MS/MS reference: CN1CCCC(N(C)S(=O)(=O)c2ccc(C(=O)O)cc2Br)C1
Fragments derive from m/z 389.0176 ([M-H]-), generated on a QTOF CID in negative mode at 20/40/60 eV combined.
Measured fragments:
peakList = [(389.018, 70), (247.939, 34), (218.913, 100), (191.087, 2), (154.951, 30), (78.918, 53)]
Ion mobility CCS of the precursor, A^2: 183.6
